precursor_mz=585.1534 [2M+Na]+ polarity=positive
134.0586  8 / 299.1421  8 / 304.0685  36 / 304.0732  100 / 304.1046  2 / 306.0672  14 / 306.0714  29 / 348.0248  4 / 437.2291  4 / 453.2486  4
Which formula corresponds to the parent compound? C14H16ClNO3
Does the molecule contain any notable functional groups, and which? carboxylic acid, amide, benzene ring, aryl chloride
Proposed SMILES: c1(Cl)cc(C)cc(C(=O)NC2CCCC2C(=O)O)c1
Instrument: Bruker timsTOF Pro 2
Which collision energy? 40 eV
